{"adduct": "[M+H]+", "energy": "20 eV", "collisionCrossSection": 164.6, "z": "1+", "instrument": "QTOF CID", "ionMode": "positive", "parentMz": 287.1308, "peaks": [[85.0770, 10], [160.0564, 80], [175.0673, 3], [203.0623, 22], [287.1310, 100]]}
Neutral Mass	286.1230
Candidate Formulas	C17H19ClN2 (-0.5 ppm), C15H15FN4O (+1.9 ppm), C10H21F2N2O3P (-7.9 ppm); 31 CHNOPSFCl formulas within 10 ppm
Formula	C15H15FN4O
Groups	benzene ring; pyridine; aryl fluoride
Smiles	CCCc1nnc(NCc2cc(F)cc3cccnc23)o1
